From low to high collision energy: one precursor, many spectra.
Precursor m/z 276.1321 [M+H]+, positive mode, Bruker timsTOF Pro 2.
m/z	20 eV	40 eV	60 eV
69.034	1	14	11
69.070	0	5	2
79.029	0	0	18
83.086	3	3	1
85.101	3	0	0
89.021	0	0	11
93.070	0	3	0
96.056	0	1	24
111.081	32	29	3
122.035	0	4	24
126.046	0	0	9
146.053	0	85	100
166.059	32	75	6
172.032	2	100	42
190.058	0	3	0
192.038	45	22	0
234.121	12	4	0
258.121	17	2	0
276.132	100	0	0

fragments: 258.121 C12H15F3N3+, 234.121 C10H15F3N3+, 192.038 C6H5F3N3O+, 172.032 C6H4F2N3O+, 166.059 C5H7F3N3+, 122.035 C5H4N3O+, 111.081 C7H11O+, 79.029 C4H3N2+
formula: C12H16F3N3O
smiles: Cc1c(C(F)(F)F)n[nH]c1NC(=O)CC(C)C1CC1
name: 3-cyclopropyl-N-[4-methyl-3-(trifluoromethyl)-1H-pyrazol-5-yl]butanamide
